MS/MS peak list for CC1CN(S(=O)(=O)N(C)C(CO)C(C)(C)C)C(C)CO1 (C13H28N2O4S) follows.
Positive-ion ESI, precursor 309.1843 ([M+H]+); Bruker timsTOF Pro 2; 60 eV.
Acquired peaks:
68.0515 6 C4H6N+
70.0652 97 C4H8N+
72.0573 9 C4H8O+
72.0807 14 C4H10N+
74.0592 5 C3H8NO+
81.0718 5 C6H9+
83.0845 12 C6H11+
84.0808 74 C5H10N+
93.9965 22 CH4NO2S+
96.0808 5 C6H10N+
98.0969 47 C6H12N+
100.0756 100 C5H10NO+
100.1129 7 C6H14N+
112.0772 29 C6H10NO+
114.0916 9 C6H12NO+
116.1071 42 C6H14NO+
CCS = 165.6
